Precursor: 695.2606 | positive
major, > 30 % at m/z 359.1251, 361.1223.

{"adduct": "[2M+Na]+", "formula": "C16H21ClN4O2", "precursor_ion": "C32H42Cl2N8NaO4+", "instrument": "Bruker timsTOF Pro 2", "collision_energy": "20/40/60 eV combined", "ccs": "244.1"}
